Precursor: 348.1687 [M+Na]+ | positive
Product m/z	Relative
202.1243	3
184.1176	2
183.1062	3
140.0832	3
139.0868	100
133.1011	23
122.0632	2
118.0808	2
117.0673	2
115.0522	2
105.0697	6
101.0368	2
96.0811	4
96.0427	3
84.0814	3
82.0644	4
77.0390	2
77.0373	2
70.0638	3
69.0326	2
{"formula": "C19H23N3O2", "diagnostic_ions": "77.0390 = phenyl, 70.0638 = pyrrolinium (proline/pyrrolidine immonium)", "smiles": "c1ccc(C2C(CNC(=O)c3cc[nH]c3CC)CC(=O)N2C)cc1", "instrument": "Bruker timsTOF Pro 2", "collision_energy": "60 eV", "ccs": "189.6"}
